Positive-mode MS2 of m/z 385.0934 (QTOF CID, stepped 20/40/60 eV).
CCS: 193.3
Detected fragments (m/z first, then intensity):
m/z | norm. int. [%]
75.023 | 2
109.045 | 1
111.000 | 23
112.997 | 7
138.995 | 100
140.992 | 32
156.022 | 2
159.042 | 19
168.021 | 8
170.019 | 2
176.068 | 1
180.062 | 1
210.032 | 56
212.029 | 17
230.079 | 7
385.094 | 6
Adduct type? [M+H]+
What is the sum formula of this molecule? C18H16ClF3N2O2
Top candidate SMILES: O=C(CCNC(=O)c1ccc(Cl)cc1)NCc1cccc(C(F)(F)F)c1
